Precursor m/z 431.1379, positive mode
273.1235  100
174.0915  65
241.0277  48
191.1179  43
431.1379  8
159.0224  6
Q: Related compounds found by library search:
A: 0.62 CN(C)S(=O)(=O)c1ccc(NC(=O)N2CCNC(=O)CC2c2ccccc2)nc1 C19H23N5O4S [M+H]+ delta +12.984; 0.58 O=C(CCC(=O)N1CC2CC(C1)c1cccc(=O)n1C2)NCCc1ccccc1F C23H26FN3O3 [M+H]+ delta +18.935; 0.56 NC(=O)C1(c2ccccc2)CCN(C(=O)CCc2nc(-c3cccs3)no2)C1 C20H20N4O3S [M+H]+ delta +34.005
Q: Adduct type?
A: [M+H]+
Q: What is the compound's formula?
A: C20H22N4O5S
Q: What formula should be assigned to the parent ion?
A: C20H23N4O5S+
Q: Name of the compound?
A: EiM08-26631
Q: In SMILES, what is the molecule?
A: COc1ccc2[nH]cc(CCNC(=O)c3sc(NC(=O)CCC(=O)O)nc3C)c2c1
Q: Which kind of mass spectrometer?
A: Orbitrap ID-X
Q: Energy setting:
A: NCE 15%
